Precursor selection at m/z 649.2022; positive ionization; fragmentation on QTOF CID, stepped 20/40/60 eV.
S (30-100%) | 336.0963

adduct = [2M+Na]+
neutral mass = 313.1063
formula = C16H15N3O4
precursor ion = C32H30N6NaO8+
fragments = 336.0963 C16H15N3NaO4+
